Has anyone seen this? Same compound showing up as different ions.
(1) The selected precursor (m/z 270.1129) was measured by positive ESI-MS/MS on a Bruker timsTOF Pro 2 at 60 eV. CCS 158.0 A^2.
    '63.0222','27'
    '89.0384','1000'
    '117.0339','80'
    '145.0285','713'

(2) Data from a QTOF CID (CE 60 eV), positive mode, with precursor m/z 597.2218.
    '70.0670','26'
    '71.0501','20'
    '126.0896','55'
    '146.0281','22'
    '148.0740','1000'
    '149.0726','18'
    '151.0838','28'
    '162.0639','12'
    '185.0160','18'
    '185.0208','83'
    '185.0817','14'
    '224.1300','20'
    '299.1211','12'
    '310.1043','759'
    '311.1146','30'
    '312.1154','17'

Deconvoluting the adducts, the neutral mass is 287.1162 from 270.1129 as [M+H-H2O]+, 287.1163 from 597.2218 as [2M+Na]+.
What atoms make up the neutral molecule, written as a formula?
C16H17NO4
Peak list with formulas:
from the [2M+Na]+ precursor, 310.1043 C16H17NNaO4+; 148.0740 C7H11NNaO+; 126.0896 C5H13NNaO+
Elucidated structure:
CC(CN(C(=O)c1coc2ccccc12)C1CC1)C(=O)O
Substance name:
3-[1-(1-benzofuran-3-yl)-N-cyclopropylformamido]-2-methylpropanoic acid
